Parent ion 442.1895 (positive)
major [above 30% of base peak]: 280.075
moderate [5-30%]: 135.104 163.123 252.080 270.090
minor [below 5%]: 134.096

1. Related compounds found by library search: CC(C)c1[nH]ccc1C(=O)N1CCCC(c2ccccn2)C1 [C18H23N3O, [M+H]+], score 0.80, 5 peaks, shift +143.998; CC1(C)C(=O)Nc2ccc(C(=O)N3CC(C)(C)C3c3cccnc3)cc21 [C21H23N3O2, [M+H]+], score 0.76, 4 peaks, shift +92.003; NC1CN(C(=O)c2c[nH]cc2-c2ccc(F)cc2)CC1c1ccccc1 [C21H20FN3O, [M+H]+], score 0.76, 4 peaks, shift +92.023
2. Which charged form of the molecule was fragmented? [M+H]+
3. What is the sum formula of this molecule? C22H27N5O3S
4. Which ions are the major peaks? 280.075 C12H14N3O3S+, 252.080 C11H14N3O2S+, 163.123 C10H15N2+, 135.104 C9H13N+
5. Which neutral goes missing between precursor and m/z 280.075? C10H14N2
6. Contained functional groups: amide, lactam, aniline nitrogen, thioether, benzene ring, piperazine
7. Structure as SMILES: CC(C)CN1C(=O)CSc2cnn(CC(=O)N3CCN(c4ccccc4)CC3)c(=O)c21
8. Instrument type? Orbitrap ID-X
9. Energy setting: NCE 30%
